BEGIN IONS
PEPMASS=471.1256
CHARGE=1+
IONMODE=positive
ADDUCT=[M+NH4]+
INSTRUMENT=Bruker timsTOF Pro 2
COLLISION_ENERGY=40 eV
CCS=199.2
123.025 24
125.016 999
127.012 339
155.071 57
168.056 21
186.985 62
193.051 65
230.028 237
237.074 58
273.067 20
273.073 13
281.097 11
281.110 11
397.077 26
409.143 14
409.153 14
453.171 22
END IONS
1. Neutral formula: C20H21ClFN3O4S
2. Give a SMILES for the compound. CCNS(=O)(=O)c1ccc(F)c(C(=O)N2CCN(Cc3cccc(Cl)c3)C(=O)C2)c1
